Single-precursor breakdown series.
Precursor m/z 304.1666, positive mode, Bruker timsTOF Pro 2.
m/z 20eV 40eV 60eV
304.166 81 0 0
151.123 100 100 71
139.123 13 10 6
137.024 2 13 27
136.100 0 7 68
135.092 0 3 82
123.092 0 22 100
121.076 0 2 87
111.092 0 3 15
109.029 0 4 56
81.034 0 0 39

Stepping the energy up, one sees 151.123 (C9H15N2+) lose its lead to 123.092 (C7H11N2+).
ADDUCT	[M+H]+
FRAGMENTS	151.123 C9H15N2+; 139.123 C8H15N2+; 137.024 C7H5O3+; 136.100 C8H12N2+; 135.092 C8H11N2+; 123.092 C7H11N2+; 121.076 C7H9N2+; 111.092 C6H11N2+
FORMULA	C16H21N3O3
SMILES	CCc1nn(C)c(CC)c1CNC(=O)c1cc(O)cc(O)c1
